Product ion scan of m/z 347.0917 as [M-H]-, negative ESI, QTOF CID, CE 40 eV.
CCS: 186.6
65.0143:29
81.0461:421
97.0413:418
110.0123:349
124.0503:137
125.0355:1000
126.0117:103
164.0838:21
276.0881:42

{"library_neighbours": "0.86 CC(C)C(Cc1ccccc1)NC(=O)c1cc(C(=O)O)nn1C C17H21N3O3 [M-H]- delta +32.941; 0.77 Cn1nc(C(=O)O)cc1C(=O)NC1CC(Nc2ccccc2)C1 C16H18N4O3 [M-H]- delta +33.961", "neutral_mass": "348.0989", "formula": "C16H17ClN4O3", "fragments": "126.0117 C6H5ClN-; 125.0355 C5H5N2O2-; 124.0503 C5H6N3O-; 97.0413 C4H5N2O-; 81.0461 C4H5N2-", "smiles": "Cn1nc(C(=O)O)cc1C(=O)NC1CCN(c2cccc(Cl)c2)C1", "name": "5-{[1-(3-chlorophenyl)pyrrolidin-3-yl]carbamoyl}-1-methyl-1H-pyrazole-3-carboxylic acid"}
